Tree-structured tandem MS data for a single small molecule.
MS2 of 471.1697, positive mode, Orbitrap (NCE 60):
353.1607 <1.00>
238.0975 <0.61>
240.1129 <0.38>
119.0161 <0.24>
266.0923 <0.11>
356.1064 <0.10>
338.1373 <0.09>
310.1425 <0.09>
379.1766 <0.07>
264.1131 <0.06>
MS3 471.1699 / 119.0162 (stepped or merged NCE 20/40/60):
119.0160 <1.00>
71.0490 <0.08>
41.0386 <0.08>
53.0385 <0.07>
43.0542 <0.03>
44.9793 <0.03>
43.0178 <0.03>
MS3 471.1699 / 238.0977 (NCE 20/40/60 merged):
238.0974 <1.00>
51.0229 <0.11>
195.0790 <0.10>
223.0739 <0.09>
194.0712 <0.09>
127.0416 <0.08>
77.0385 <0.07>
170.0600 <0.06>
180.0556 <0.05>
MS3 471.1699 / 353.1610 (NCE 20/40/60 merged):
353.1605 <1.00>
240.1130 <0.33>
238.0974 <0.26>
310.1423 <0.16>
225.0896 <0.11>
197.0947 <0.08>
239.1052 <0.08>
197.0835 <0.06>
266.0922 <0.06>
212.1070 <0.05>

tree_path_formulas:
C23H27N4O5S+, minus C19H20N4O3 gives C4H7O2S+
C23H27N4O5S+, minus C9H15NO4S gives C14H12N3O+
C23H27N4O5S+, minus C4H6O2S gives C19H21N4O3+
1. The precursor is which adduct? [M+H]+
2. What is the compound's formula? C23H26N4O5S
3. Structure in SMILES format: COc1ccc(-c2cc(C(=O)N3CCOCC3)c3c(C)nn(C4CCS(=O)(=O)C4)c3n2)cc1
